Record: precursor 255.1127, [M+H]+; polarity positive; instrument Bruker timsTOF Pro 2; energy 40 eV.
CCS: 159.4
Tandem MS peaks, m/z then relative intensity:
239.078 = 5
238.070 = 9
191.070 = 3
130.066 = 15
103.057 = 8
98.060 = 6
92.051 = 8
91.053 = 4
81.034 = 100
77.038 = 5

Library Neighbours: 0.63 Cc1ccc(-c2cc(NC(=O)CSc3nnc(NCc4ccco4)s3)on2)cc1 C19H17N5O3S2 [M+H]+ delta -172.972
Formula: C15H14N2O2
Groups: amide; nitrile; benzene ring; furan
Smiles: N#Cc1ccc(CCC(=O)NCc2ccco2)cc1
